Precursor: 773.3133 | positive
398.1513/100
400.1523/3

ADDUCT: [2M+Na]+
NEUTRAL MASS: 375.1617
FORMULA: C19H25N3O3S
INSTRUMENT: Bruker timsTOF Pro 2
COLLISION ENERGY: 40 eV
CCS: 256.9
